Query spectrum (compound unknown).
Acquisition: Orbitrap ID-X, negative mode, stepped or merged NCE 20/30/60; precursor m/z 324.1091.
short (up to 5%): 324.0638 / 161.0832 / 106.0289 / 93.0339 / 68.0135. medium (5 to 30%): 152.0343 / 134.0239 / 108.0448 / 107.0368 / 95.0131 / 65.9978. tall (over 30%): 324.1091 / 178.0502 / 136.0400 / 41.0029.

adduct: [M-H]-
formula: C16H15N5O3
smiles: O=C(CCNc1cnc2cnccn12)Nc1ccc2c(c1)OCO2
name: N-(2H-1,3-BENZODIOXOL-5-YL)-3-({IMIDAZO[1,2-A]PYRAZIN-3-YL}AMINO)PROPANAMIDE
